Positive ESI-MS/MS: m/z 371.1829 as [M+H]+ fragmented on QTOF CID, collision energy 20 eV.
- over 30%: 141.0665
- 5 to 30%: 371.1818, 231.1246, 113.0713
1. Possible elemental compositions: C18H22N6O3 (+0.8 ppm), C17H35ClO2S2 (-2.9 ppm), C12H23N10O2P (+3.6 ppm), C10H27ClN10OS (-6.0 ppm); 73 CHNOPSFCl formulas within 10 ppm
2. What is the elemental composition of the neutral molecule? C18H22N6O3
3. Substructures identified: amide, urea, pyridine, piperidine
4. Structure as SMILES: O=C(CN1CCCNC1=O)N1CCC(c2nc(-c3ccccn3)no2)CC1
5. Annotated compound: 1-(2-oxo-2-{4-[3-(pyridin-2-yl)-1,2,4-oxadiazol-5-yl]piperidin-1-yl}ethyl)-1,3-diazinan-2-one
